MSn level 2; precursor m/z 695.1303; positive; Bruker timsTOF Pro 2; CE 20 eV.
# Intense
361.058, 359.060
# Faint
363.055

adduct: [2M+Na]+
neutral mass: 336.0699
formula: C16H17ClN2O2S
